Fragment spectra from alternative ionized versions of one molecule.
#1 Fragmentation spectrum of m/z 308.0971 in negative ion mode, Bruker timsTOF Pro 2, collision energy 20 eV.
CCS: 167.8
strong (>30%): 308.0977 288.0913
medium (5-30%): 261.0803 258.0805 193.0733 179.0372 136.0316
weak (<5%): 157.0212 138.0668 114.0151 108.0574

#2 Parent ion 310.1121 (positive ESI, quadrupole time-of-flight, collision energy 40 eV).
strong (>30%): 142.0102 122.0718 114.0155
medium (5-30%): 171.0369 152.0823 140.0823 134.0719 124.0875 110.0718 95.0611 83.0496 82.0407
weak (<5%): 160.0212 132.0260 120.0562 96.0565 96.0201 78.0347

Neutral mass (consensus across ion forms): 309.1044 from 308.0971 as [M-H]-; 309.1048 from 310.1121 as [M+H]+
Question: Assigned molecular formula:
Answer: C13H13F2N5O2
Question: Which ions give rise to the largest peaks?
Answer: from the [M+H]+ precursor, 171.0369 C7H5F2N2O+, 152.0823 C7H10N3O+, 142.0102 C6H2F2NO+, 122.0718 C6H8N3+, 114.0155 C5H2F2N+
Question: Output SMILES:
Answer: O=C(NCC1CCOC1c1ncn[nH]1)c1ncc(F)cc1F
